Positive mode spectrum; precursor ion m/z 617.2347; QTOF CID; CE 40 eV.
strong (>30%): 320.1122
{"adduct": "[2M+Na]+", "neutral_mass": "297.1226", "formula": "C15H15N5O2", "rdbe": "11"}
